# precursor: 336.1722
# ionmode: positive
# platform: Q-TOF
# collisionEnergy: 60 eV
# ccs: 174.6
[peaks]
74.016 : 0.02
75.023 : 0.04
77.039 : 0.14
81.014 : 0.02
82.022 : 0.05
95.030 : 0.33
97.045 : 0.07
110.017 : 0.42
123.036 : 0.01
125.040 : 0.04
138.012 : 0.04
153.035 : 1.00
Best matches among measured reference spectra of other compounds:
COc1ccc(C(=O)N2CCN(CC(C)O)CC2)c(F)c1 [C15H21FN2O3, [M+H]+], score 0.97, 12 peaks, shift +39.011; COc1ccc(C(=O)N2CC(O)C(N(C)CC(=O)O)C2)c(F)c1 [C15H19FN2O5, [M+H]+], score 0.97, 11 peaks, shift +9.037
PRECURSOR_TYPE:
[M+H]+
Exact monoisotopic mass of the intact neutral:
335.1645
Candidate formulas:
C17H22FN3O3 (+1.2 ppm), C12H26ClN7S (-2.9 ppm), C11H23FN7O2P (+4.3 ppm), C10H19F2N9O2 (+5.8 ppm); 35 CHNOPSFCl formulas within 10 ppm
From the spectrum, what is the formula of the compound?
C17H22FN3O3
Identify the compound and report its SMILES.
COc1ccc(C(=O)N2CCC3C(C2)NC(=O)N3C(C)C)c(F)c1
What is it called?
(3aR,7aS)-5-(2-fluoro-4-methoxybenzoyl)-1-(propan-2-yl)-octahydro-1H-imidazo[4,5-c]pyridin-2-one
